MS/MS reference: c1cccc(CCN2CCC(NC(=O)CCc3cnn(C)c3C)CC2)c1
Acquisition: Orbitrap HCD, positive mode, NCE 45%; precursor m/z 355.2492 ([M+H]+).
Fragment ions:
mz,intensity,formula
188.1434,100,C13H18N+
105.0698,82,C8H9+
109.0760,42,C6H9N2+
151.0866,8,C8H11N2O+
234.1602,5,C13H20N3O+
146.0964,5,C10H12N+
134.0965,5,C9H12N+
186.1277,4,C13H16N+
84.0807,4,C5H10N+
150.1026,3,C8H12N3+
355.2485,2,C21H31N4O+
205.1700,2,C13H21N2+
